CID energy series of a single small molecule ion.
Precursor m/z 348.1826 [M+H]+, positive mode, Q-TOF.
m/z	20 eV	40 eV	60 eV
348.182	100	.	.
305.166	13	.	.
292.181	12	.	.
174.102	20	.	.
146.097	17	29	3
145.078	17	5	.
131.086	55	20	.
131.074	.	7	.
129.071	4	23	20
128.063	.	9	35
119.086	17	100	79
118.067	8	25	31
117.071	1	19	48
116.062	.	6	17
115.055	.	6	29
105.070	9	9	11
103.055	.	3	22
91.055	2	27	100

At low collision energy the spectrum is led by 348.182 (C20H22N5O+); at high energy, 91.055 (C7H7+) takes over.
{"fragments": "146.097 C10H12N+; 131.086 C10H11+; 129.071 C10H9+; 128.063 C10H8+; 119.086 C9H11+; 117.071 C9H9+; 116.062 C9H8+; 115.055 C9H7+", "formula": "C20H21N5O", "smiles": "Cc1ccc(-c2nnn(CC(=O)NC3CC3c3ccccc3C)n2)cc1"}
